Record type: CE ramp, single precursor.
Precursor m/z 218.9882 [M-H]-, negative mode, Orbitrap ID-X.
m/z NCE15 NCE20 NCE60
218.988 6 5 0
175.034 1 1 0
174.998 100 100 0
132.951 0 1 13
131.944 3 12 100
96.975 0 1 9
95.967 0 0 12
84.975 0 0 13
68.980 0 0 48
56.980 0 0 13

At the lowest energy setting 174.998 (C7H8ClOS-) is the base peak; at the highest, 131.944 (C4HClOS-) is.
FRAGMENTS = 174.998 C7H8ClOS-, 131.944 C4HClOS-, 95.967 C4OS-
FORMULA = C8H9ClO3S
SMILES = C(C)(C)Oc1cc(C(=O)O)sc1Cl
